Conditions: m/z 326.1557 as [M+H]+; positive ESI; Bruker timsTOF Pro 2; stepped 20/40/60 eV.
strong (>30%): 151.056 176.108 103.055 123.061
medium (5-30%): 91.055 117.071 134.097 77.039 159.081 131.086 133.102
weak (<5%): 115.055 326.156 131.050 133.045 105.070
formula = C20H20FNO2
precursor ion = C20H21FNO2+
fragments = 151.056 C9H8FO+, 123.061 C8H8F+, 115.055 C9H7+
smiles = O=C(CC1CC1c1ccccc1)NC1CCOc2c(F)cccc21
